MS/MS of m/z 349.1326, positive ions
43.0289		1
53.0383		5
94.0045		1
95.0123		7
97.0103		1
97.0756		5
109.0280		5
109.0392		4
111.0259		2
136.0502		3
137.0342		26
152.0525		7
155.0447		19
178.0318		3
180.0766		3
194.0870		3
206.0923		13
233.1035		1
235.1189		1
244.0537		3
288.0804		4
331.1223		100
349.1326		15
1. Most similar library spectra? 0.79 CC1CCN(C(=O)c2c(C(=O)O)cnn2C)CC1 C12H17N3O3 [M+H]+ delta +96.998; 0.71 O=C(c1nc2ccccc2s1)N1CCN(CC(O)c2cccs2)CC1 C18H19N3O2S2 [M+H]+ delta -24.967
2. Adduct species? [M+H]+
3. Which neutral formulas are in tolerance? C16H20N4O3S (-0.8 ppm), C10H19F3N4O6 (-1.0 ppm), C15H24O7S (+3.0 ppm), C16H18ClFN6 (-3.5 ppm), C18H21ClF4 (-4.2 ppm); 43 CHNOPSFCl formulas within 5 ppm
4. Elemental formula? C16H20N4O3S
5. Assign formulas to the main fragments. 331.1223 C16H19N4O2S+; 206.0923 C10H12N3O2+; 152.0525 C8H10NS+; 137.0342 C6H5N2O2+; 97.0756 C5H9N2+
6. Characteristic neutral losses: H2O (water) to 331.1223
7. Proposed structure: Cn1nc(C(=O)N2CCN(CC(O)c3cccs3)CC2)ccc1=O
8. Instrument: Orbitrap ID-X
9. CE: NCE 15/20/60 merged
